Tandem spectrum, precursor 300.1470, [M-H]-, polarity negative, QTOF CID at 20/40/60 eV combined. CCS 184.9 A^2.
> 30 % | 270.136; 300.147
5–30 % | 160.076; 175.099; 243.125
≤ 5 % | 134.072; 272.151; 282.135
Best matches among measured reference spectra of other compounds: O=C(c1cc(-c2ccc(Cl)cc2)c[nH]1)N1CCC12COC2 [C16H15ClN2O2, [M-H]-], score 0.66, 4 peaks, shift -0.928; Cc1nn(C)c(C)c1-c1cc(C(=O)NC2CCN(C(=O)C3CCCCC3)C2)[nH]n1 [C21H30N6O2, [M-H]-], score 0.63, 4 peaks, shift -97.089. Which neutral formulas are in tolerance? C15H19N5O2 (+1.3 ppm), C12H23ClF3N3 (+3.4 ppm), C14H24ClN3O2 (-4.7 ppm), C12H25F2NO3S (+6.5 ppm), C13H18F3N5 (+9.5 ppm); 23 CHNOPSFCl formulas within 10 ppm. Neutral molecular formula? C15H19N5O2. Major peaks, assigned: 282.135 C15H16N5O-; 270.136 C14H16N5O-; 243.125 C13H15N4O-; 175.099 C9H11N4-. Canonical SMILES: Cc1nn(C)c(C)c1-c1cc(C(=O)NC2C3COCC32)[nH]n1.
